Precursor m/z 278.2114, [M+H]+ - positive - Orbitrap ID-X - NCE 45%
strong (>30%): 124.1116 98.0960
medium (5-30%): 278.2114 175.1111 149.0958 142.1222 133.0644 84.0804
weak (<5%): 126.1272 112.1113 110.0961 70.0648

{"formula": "C17H27NO2", "smiles": "CCCc1ccc(OCC(O)CN2CCCCC2)cc1"}
